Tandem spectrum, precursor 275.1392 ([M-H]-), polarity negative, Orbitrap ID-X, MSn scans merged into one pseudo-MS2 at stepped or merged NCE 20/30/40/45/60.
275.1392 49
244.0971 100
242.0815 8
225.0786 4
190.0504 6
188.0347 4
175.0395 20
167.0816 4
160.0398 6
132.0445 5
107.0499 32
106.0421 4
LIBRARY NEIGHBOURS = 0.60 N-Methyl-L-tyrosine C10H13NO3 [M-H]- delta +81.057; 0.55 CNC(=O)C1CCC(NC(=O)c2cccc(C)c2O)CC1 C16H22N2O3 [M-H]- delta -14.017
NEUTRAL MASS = 276.1474
FORMULA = C15H20N2O3
PRECURSOR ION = C15H19N2O3-
FRAGMENTS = 244.0971 C14H14NO3-, 242.0815 C14H12NO3-, 190.0504 C10H8NO3-, 175.0395 C10H7O3-, 160.0398 C9H6NO2-, 132.0445 C8H6NO-, 107.0499 C7H7O-, 106.0421 C7H6O-
GROUPS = amide, phenol, benzene ring, piperidine
SMILES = CNC(=O)C1CCCCN1C(=O)c1ccc(C)c(O)c1
